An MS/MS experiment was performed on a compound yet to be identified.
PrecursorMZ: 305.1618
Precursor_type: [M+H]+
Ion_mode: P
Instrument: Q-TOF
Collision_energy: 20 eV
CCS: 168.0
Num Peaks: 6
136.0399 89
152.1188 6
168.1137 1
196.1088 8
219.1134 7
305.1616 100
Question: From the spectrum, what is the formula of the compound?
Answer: C15H20N4O3
Question: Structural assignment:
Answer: COc1ccc(C(=O)N2CCCC(N3CCNC3=O)C2)cn1
Question: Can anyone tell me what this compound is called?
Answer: 1-[1-(6-methoxypyridine-3-carbonyl)piperidin-3-yl]imidazolidin-2-one
